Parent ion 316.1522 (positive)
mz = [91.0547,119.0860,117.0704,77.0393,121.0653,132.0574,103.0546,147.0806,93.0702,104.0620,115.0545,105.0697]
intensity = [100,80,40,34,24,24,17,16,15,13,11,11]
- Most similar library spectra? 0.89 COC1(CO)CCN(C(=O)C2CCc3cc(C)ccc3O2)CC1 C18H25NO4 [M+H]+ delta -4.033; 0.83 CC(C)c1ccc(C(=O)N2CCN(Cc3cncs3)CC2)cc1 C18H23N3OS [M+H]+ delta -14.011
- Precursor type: [M+H]+
- Best-fit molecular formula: C16H20F3NO2
- Assigned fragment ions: 132.0574 C9H8O+, 121.0653 C8H9O+, 119.0860 C9H11+, 117.0704 C9H9+, 91.0547 C7H7+
- Groups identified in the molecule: amide, benzene ring, trifluoromethyl
- Resolved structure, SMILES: Cc1ccc2c(c1)CCC(C(=O)NCC(C)(C)C(F)(F)F)O2
- Which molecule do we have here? 6-methyl-N-(3,3,3-trifluoro-2,2-dimethylpropyl)-3,4-dihydro-2H-1-benzopyran-2-carboxamide
- Instrument: Bruker timsTOF Pro 2
- CE: 60 eV
- Collision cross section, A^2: 171.4
